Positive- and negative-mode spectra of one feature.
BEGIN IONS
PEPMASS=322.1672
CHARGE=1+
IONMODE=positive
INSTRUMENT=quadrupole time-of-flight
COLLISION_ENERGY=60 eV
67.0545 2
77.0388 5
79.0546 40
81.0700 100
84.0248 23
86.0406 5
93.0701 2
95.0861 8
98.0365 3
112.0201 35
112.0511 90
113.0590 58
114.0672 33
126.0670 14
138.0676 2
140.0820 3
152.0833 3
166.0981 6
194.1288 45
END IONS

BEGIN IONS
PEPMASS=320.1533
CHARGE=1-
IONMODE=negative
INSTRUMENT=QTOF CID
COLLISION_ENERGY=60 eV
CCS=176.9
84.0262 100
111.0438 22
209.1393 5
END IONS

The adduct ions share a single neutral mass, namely 321.1599 from 322.1672 as [M+H]+, 321.1606 from 320.1533 as [M-H]-.
Proposed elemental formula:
C15H20FN5O2
Which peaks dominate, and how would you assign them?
from the [M-H]- precursor, 209.1393 C10H17N4O-, 84.0262 C4H3FN-
Molecular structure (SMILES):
Cn1c(CC2CCCCC2NC(=O)c2cc(F)c[nH]2)n[nH]c1=O
